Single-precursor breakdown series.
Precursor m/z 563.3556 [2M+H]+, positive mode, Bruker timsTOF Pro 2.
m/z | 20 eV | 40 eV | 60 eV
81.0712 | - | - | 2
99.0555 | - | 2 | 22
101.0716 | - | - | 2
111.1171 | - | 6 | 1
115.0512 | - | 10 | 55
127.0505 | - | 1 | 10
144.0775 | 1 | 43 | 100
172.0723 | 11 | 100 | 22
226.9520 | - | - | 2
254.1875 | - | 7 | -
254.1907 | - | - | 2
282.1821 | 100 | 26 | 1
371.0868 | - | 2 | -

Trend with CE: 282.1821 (C14H24N3O3+) dominant early, 144.0775 (C5H10N3O2+) dominant late.
FRAGMENTS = 282.1821 C14H24N3O3+, 172.0723 C6H10N3O3+, 144.0775 C5H10N3O2+, 115.0512 C4H7N2O2+, 99.0555 C4H7N2O+
FORMULA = C14H23N3O3
NAME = N-(4-methylcycloheptyl)-2-oxo-2-(3-oxopiperazin-1-yl)acetamide
SMILES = CC1CCCC(NC(=O)C(=O)N2CCNC(=O)C2)CC1
